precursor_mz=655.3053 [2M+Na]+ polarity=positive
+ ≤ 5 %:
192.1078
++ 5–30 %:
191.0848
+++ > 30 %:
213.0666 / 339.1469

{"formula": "C13H24N4O3S", "groups": "tertiary amine; sulfonamide; piperidine", "smiles": "CC(C)(C)c1nc(CN2CCCC(NS(C)(=O)=O)C2)no1", "instrument": "Bruker timsTOF Pro 2", "collision_energy": "40 eV", "ccs": "238.4"}
